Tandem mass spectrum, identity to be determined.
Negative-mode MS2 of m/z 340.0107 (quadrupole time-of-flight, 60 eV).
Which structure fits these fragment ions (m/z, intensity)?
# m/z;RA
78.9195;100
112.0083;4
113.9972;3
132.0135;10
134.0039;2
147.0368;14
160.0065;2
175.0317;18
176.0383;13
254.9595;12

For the [M-H]- case the neutral comes to 340.0107 + 1.0073 = 341.0180 Da.
Allowing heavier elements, C13H13BrFN3O2 fits at +1.3 ppm (RDBE 8).
Fragment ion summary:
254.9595 C9H5BrFN2O-, loss of C4H7NO
175.0317 C9H4FN2O-, loss of C4H8BrNO
147.0368 C8H4FN2-, loss of C5H8BrNO2
132.0135 C7HFN2-, loss of C6H11BrNO2
78.9195 Br-, loss of C13H12FN3O2; bromide
Fragments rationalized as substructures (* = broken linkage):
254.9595 *Cc1nc2cc(F)c(Br)cc2c(=O)[nH]1
175.0317 *Cc1nc2cc(F)c(*)cc2c(=O)[nH]1
Identified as CC(C)NC(=O)Cc1nc2cc(F)c(Br)cc2c(=O)[nH]1 (molecular formula C13H13BrFN3O2).
